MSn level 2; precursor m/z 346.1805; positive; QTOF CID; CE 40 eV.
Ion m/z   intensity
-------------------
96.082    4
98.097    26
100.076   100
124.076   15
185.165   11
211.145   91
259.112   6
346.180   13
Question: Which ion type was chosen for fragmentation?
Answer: [M+H]+
Question: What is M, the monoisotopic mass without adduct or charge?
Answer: 345.1722
Question: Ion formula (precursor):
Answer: C15H28N3O4S+
Question: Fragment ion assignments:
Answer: 211.145 C11H19N2O2+; 185.165 C10H21N2O+; 124.076 C7H10NO+; 100.076 C5H10NO+; 98.097 C6H12N+
Question: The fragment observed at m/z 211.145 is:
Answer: C11H19N2O2+
Question: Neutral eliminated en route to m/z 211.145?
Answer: C4H9NO2S
Question: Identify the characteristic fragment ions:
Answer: 100.076 = methylene-morpholinium
Question: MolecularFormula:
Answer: C15H27N3O4S
Question: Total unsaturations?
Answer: 4
Question: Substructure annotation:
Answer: tertiary amine; urea; piperidine; morpholine
Question: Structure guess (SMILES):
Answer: O=C(NC1CCS(=O)(=O)C1)N1CCCC(CN2CCOCC2)C1
